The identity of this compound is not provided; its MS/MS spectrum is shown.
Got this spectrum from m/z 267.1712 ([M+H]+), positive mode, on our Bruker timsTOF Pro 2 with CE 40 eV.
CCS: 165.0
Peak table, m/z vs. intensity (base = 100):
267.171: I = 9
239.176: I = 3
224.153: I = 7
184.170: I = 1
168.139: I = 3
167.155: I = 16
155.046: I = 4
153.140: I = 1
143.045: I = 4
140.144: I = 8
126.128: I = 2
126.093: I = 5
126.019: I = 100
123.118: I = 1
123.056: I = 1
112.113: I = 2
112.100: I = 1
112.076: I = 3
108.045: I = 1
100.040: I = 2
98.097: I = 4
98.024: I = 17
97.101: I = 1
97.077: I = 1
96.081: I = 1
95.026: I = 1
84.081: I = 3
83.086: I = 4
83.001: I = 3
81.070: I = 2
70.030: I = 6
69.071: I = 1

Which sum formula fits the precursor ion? C14H23N2O3+
Peak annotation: 224.153 C12H20N2O2+; 140.144 C9H18N+; 126.019 C5H4NO3+; 98.024 C4H4NO2+; 70.030 C3H4NO+
Anyone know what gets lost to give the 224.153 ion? C2H3O
Which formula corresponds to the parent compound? C14H22N2O3
Ring/double-bond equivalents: 5
Tentative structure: o1nc(OC)cc1C(=O)N1CCC(CC(C)C)CC1
